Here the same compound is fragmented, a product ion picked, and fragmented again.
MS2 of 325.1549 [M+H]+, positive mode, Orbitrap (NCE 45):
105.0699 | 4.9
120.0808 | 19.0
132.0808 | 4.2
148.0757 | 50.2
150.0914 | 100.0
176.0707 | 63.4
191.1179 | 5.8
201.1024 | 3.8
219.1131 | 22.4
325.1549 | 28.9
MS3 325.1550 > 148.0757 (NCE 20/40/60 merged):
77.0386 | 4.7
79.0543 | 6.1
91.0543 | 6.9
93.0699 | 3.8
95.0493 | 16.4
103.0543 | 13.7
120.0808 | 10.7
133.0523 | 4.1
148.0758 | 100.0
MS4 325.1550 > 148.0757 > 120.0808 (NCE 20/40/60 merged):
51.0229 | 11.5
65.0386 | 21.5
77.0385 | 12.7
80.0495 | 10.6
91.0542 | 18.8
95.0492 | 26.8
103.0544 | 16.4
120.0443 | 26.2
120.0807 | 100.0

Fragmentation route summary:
C19H21N2O3+ -(C10H11NO2)-> C9H10NO+ -(CO)-> C8H10N+
1. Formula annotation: C19H20N2O3
2. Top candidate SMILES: O=C(c1cc(=O)[nH]c2c1CCCC2)N1CCOc2ccccc2C1
